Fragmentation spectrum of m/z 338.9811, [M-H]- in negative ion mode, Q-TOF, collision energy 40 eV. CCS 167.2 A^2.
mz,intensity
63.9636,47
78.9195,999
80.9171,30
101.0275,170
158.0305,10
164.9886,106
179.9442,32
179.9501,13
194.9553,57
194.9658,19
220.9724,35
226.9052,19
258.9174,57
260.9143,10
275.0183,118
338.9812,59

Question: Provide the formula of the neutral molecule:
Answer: C13H13BrN2O2S
Question: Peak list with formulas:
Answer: 258.9174 C7H4BrN2O2S-; 164.9886 C7H3NO2S-; 101.0275 C7H3N-; 78.9195 Br-; 63.9636 O2S-
Question: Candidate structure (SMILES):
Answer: N#Cc1cc(Br)cc(S(=O)(=O)NC2CC3CC3C2)c1
